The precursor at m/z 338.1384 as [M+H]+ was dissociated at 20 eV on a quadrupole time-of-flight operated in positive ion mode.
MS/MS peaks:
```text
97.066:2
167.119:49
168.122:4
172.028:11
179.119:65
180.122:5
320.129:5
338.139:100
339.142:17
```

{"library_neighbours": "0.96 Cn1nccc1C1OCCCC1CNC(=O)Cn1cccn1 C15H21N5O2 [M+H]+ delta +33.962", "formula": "C15H20ClN5O2", "smiles": "C1CCOC(c2ccnn2C)C1CNC(=O)Cn1cc(Cl)cn1"}
